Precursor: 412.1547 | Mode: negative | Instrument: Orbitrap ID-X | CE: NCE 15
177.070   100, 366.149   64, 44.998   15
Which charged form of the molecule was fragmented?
[M+HCOO]-
Which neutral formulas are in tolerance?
C17H25N3O4S (-0.2 ppm), C15H27F2N3OS2 (+0.4 ppm), C20H21F4NO (+1.6 ppm), C18H26FN3S2 (+3.5 ppm); 37 CHNOPSFCl formulas within 5 ppm
Neutral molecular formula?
C17H25N3O4S
What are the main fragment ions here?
366.149 C17H24N3O4S-; 177.070 C6H13N2O2S-
What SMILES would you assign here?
CNS(=O)(=O)C1CCN(C(=O)NC2COc3c(C)cccc3C2)CC1
